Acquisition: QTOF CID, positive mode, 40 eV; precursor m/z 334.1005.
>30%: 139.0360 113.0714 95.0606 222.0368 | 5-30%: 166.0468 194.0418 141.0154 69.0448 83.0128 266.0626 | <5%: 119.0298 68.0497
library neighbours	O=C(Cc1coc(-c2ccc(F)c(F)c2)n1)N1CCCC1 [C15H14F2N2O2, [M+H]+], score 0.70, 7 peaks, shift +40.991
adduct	[M+H]+
formula	C16H13F2N3O3
fragments	266.0626 C13H10F2NO3+; 222.0368 C11H6F2NO2+; 194.0418 C10H6F2NO+; 166.0468 C9H6F2N+; 113.0714 C5H9N2O+; 95.0606 C5H7N2+; 83.0128 C4H3O2+; 69.0448 C3H5N2+
smiles	O=C(Cc1coc(-c2ccc(F)c(F)c2)n1)OCCn1cccn1
